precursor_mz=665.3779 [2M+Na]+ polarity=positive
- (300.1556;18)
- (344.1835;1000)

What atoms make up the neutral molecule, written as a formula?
C18H27NO4
Moieties:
amide, alcohol, methoxy, benzene ring, pyrrolidine
Proposed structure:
c1cc(C)cc(OCC(=O)N2CC(OC)CC2CO)c1C(C)C
Which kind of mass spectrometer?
Bruker timsTOF Pro 2
Which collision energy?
40 eV
Collision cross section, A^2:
254.7
